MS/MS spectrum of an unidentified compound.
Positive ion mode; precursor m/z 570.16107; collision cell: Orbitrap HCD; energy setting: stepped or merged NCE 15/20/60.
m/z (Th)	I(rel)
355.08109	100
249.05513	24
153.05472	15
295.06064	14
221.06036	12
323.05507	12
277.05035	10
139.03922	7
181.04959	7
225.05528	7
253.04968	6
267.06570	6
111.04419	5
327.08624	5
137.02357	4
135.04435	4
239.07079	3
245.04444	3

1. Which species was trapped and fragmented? [M+NH4]+
2. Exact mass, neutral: 552.1268
3. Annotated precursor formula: C28H28NO12+
4. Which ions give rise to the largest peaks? 355.08109 C19H15O7+; 249.05513 C16H9O3+; 153.05472 C8H9O3+
5. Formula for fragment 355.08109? C19H15O7+
6. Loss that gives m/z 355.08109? C9H13NO5
7. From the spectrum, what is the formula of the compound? C28H24O12
8. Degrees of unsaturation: 17
9. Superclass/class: Phenylpropanoids and polyketides / 2-arylbenzofuran flavonoids
10. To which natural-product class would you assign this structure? Shikimates and Phenylpropanoids; Lignans
11. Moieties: carboxylic acid, ester, phenol, methoxy, benzene ring
12. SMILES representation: C(=O)(OC)C1c2c(C=CC(=O)OC(Cc3ccc(O)c(O)c3)C(=O)O)ccc(O)c2OC1c1ccc(O)c(O)c1
13. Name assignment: Monomethyl lithospermate
